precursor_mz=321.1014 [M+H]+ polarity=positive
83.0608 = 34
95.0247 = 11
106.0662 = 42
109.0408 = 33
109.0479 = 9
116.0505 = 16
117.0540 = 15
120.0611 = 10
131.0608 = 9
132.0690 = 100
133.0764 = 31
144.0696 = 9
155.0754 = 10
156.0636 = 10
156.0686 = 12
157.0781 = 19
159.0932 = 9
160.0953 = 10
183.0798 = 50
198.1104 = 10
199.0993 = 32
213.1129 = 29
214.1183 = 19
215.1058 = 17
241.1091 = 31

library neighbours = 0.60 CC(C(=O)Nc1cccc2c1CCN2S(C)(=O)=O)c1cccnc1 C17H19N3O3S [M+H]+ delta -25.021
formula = C14H16N4O3S
smiles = c1ccc2c(c1NC(=O)c1ccnn1C)CCN2S(C)(=O)=O
instrument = Bruker timsTOF Pro 2
collision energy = 40 eV
ccs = 165.4
